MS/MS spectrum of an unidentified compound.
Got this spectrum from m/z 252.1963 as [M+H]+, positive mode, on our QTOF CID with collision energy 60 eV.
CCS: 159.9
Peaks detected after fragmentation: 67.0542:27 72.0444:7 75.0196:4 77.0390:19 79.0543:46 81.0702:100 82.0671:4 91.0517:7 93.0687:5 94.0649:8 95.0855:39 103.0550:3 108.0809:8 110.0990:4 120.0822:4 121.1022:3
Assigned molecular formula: C15H25NO2. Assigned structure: C1(C(C)(O)C(=O)N2CCC3(CCCC3)CC2)CC1.
